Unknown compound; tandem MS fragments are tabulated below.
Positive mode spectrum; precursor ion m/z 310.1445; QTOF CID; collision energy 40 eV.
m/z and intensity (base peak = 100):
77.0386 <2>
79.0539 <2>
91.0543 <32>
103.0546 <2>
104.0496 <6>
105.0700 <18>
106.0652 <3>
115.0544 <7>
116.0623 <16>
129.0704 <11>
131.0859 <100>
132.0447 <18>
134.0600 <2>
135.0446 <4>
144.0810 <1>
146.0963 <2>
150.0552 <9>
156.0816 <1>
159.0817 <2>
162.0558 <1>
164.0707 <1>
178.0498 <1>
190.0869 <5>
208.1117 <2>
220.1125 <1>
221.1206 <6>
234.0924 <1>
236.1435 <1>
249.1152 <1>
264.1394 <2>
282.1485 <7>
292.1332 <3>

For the [M+H]+ case the neutral comes to 310.1445 - 1.0073 = 309.1372 Da.
My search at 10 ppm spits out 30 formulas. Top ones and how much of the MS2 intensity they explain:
C16H20FNO4 -1.3 ppm, 93%
C19H19NO3 +2.4 ppm, 99%
C14H20ClN5O +5.1 ppm, 96%
C13H20N5O2P +5.7 ppm, 99%
C12H16FN7O2 +7.4 ppm, 99%
Parsimony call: C19H19NO3 (+2.4 ppm, RDBE 11) beats C13H20N5O2P, which covers the fragments equally but needs more heteroatom kinds.
So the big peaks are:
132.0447 C8H6NO+, loss of C11H14O2
131.0859 C10H11+, loss of C9H9NO3
116.0623 C9H8+, loss of C10H12NO3
105.0700 C8H9+, loss of C11H11NO3
91.0543 C7H7+, loss of C12H13NO3
Bond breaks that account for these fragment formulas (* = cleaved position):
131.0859 *C1(c2cccc(C)c2)CC1
116.0623 *c1cccc(C2(*)CC2)c1
91.0543 *c1cccc(C)c1
Record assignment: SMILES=Cc1cccc(C2(C(=O)Nc3ccc(C)c(C(=O)O)c3)CC2)c1; formula=C19H19NO3
